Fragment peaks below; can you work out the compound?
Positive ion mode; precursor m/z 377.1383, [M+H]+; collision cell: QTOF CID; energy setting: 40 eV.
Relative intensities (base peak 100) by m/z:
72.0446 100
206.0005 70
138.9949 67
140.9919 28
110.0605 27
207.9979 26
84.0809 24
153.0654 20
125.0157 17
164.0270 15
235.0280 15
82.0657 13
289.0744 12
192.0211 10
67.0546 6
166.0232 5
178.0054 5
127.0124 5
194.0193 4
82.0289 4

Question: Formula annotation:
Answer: C18H21ClN4O3
Question: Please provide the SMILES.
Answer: CN(C)C(=O)NC1CCN(C(=O)c2cc(-c3cccc(Cl)c3)on2)CC1
